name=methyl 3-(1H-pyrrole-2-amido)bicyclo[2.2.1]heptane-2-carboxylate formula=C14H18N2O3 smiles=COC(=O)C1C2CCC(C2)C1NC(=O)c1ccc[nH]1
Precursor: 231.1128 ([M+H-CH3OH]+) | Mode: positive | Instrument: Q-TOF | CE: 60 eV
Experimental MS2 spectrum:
mz        Relative
65.039    7
66.035    21
67.054    4
72.045    5
77.039    20
80.050    2
91.055    11
93.034    13
93.070    4
94.029    100
94.065    4
95.086    2
